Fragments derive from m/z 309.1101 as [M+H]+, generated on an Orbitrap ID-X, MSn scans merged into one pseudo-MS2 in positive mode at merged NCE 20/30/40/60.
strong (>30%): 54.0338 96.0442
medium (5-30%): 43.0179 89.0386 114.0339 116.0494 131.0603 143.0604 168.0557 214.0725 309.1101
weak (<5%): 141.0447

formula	C15H12N6O2
smiles	Cc1cnc(Cn2cnc3c(nnn3-c3ccccc3)c2=O)o1
